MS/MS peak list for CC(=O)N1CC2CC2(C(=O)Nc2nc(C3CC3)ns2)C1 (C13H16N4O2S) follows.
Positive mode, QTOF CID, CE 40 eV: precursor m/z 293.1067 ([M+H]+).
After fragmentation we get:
<MZ>67.0419 80.0500 81.0337 82.0653 92.0499 100.0220 110.0604 142.0439 167.0277 168.0237 184.0542 234.0697</MZ>
<abundance>4 3 4 17 10 6 100 8 5 8 4 2</abundance>
